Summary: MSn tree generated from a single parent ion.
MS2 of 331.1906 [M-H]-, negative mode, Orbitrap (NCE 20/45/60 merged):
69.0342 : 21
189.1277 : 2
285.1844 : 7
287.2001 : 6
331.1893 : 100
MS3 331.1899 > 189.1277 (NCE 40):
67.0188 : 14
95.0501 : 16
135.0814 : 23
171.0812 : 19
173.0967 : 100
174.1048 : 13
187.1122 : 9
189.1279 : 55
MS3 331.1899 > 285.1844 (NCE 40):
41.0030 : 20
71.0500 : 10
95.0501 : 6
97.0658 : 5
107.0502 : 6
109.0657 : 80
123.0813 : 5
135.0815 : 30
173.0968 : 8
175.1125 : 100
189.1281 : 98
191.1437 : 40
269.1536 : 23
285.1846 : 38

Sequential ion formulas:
C20H27O4- -(C7H10O3)-> C13H17O-
C20H27O4- -(CH2O2)-> C19H25O2-
{"formula": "C20H28O4", "class": "Lipids and lipid-like molecules > Prenol lipids > Diterpenoids", "smiles": "C(CC1(C)C(C)CC(O)C2(C)C(C(=O)O)=CCCC12)c1ccoc1", "name": "5-[2-(FURAN-3-YL)ETHYL]-8-HYDROXY-5,6,8A-TRIMETHYL-3,4,4A,6,7,8-HEXAHYDRONAPHTHALENE-1-CARBOXYLIC ACID"}
